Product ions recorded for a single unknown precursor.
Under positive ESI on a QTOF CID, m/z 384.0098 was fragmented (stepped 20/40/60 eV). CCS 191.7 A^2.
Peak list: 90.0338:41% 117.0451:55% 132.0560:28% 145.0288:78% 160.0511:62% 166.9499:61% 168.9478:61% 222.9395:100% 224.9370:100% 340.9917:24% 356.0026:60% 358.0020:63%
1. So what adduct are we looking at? [M+H]+
2. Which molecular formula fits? C16H10BrN5O2
3. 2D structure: o1c(C(=O)Nc2cccc(-c3nnn[nH]3)c2)cc2cc(Br)ccc12
